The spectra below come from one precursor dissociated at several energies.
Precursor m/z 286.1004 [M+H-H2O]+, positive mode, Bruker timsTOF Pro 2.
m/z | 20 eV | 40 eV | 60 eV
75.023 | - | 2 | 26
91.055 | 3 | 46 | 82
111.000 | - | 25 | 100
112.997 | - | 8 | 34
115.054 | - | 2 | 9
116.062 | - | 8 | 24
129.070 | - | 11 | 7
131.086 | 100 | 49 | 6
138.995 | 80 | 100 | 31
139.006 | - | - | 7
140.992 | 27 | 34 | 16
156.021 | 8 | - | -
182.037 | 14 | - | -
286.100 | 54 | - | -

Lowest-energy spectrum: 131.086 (C10H11+) on top. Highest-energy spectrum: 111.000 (C6H4Cl+) on top.
FORMULA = C17H18ClNO2
SMILES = CC(NC(=O)c1ccccc1Cl)C(O)Cc1ccccc1
